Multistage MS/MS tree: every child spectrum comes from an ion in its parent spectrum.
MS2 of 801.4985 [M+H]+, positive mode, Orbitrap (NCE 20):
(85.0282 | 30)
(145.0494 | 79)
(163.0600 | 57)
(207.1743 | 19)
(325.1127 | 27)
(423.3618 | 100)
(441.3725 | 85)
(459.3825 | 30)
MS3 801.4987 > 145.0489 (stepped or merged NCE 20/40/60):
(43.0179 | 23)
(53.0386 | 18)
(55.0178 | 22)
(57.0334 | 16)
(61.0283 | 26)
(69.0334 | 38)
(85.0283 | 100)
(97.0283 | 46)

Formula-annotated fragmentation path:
C42H73O14+ -(C36H64O10)-> C6H9O4+
{"formula": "C42H72O14", "smiles": "CC(CCC(OC1OC(CO)C(O)C(O)C1OC1OC(CO)C(O)C(O)C1O)C(C)(C)O)C1CCC2(C)C3CC=C4C(CCC(O)C4(C)C)C3(C)C(O)CC12C", "name": "Mogroside II-A"}
